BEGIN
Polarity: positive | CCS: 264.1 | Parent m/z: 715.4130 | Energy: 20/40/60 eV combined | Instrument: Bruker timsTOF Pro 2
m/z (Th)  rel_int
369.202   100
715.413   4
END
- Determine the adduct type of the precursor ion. [2M+Na]+
- Neutral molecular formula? C17H26N6O2
